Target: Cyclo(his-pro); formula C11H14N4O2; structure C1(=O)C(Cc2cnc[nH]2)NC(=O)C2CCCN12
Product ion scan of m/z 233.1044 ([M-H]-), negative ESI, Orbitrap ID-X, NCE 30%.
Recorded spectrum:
(153.067, 100) (C7H9N2O2-); (67.030, 20) (C3H3N2-); (233.104, 18) (C11H13N4O2-); (165.067, 12) (C8H9N2O2-); (152.059, 9) (C7H8N2O2-); (41.998, 9) (CNO-); (125.035, 7) (C5H5N2O2-); (151.051, 5) (C7H7N2O2-); (190.098, 4) (C10H12N3O-)
